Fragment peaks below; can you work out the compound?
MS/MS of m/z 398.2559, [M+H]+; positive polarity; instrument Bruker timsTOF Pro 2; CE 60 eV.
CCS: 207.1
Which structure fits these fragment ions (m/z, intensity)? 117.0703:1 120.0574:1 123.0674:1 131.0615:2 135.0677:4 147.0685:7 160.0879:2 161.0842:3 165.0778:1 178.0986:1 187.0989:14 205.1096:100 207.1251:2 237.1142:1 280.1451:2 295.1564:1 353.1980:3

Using [M+H]+, the arithmetic 398.2559 - 1.0073 gives 397.2486 Da for M.
10 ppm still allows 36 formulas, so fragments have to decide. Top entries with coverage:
C19H32FN5O3 -0.7 ppm, 100%
C20H36N3O3P -2.0 ppm, 99%
C22H31N5O2 +2.1 ppm, 100%
C21H36ClN3O2 -2.5 ppm, 99%
C17H32ClN9 +4.3 ppm, 99%
Both C22H31N5O2 and C19H32FN5O3 account for the product ions equally. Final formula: C22H31N5O2 (+2.1 ppm, RDBE 10).
The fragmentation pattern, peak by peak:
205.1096 C10H13N4O+, loss of C12H19NO
187.0989 C10H11N4+, loss of C12H21NO2
135.0677 C6H7N4+, loss of C16H25NO2
The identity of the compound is COCC1(c2ccccc2)CN(c2cc(N3CC(O)CC3CN(C)C)ncn2)C1, formula C22H31N5O2.
